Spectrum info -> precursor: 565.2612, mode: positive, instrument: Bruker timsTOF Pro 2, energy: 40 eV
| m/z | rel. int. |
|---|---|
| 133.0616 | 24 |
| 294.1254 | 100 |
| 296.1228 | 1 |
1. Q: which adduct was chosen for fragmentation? [2M+Na]+
2. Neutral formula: C12H21N3O2S
3. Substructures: sulfonamide; pyrazole
4. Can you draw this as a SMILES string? CN(c1ccn(C)n1)S(=O)(=O)CCC1CCCC1
